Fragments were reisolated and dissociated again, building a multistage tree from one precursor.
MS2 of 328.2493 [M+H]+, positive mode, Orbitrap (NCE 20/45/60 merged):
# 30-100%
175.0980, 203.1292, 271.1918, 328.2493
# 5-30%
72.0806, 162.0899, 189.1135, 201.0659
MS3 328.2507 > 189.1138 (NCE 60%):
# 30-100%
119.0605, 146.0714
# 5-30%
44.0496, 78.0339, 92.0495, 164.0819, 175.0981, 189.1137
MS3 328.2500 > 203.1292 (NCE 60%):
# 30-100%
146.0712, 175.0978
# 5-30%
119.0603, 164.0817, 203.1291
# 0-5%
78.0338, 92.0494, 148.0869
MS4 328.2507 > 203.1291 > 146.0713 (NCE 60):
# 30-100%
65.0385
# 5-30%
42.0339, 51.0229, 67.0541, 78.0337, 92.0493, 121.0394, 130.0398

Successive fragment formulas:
C19H30N5+ -(C9H17N)-> C10H13N4+
C19H30N5+ -(C8H15N)-> C11H15N4+ -(C3H7N)-> C8H8N3+
- What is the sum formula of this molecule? C19H29N5
- What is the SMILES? Cc1c(C)n(C2CCCC2)c2ncnc(N3CCCN(C)CC3)c12
